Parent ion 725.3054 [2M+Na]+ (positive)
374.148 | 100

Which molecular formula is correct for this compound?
C20H21N3O3
Which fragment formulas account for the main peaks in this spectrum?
374.148 C20H21N3NaO3+
Rings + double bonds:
12
Instrument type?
Bruker timsTOF Pro 2
Energy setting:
40 eV
CCS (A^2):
265.3
